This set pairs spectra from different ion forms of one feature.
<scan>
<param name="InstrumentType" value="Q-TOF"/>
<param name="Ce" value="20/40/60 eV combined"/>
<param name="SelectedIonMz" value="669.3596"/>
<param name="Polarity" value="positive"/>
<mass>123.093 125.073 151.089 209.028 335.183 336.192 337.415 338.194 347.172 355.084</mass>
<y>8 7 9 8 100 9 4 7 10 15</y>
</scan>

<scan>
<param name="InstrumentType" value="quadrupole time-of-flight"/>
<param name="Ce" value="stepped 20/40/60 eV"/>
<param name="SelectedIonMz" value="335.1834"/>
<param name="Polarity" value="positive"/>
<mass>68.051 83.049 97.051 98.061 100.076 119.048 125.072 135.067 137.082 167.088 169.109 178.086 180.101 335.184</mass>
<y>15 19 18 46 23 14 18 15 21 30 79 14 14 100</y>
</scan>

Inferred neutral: 334.1762 from 669.3596 as [2M+H]+; 334.1761 from 335.1834 as [M+H]+
- Elemental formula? C15H22N6O3
- Fragment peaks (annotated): from the [M+H]+ precursor, 169.109 C7H13N4O+; 137.082 C6H9N4+; 100.076 C5H10NO+; 98.061 C5H8NO+; 83.049 C5H7O+
- Identify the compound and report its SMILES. COC1CC(c2ncn[nH]2)N(C(=O)COc2c(C)nn(C)c2C)C1
